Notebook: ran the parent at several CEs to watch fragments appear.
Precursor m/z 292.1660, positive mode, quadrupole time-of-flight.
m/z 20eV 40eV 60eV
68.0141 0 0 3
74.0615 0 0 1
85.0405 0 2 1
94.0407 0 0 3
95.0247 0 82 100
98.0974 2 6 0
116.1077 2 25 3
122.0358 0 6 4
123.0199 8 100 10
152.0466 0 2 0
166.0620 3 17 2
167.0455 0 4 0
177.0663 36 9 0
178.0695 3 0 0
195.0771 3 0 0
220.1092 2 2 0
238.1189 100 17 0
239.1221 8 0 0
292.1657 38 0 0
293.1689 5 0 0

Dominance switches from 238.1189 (C11H16N3O3+) to 95.0247 (C4H3N2O+) across the collision energy range.
1. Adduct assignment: [M+H]+
2. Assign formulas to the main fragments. 238.1189 C11H16N3O3+; 177.0663 C9H9N2O2+; 166.0620 C7H8N3O2+; 123.0199 C5H3N2O2+; 116.1077 C6H14NO+; 95.0247 C4H3N2O+
3. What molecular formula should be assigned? C15H21N3O3
4. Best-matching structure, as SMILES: C1CN(C(=O)c2cnc(OCC3CC3)cn2)CC(C)CO1
